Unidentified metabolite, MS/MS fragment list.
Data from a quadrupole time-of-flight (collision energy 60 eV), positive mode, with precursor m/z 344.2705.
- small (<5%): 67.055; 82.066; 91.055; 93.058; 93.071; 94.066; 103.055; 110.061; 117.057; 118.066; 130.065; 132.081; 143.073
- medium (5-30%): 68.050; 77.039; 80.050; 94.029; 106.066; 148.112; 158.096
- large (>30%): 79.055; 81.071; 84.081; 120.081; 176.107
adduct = [M+H]+
neutral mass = 343.2624
diagnostic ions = 84.081 = tetrahydropyridinium (piperidine type)
formula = C21H33N3O
rdbe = 7
smiles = O=C(C1CCC(n2cccc2)CC1)N1CCC(NC2CCCC2)CC1
name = N-cyclopentyl-1-[4-(1H-pyrrol-1-yl)cyclohexanecarbonyl]piperidin-4-amine
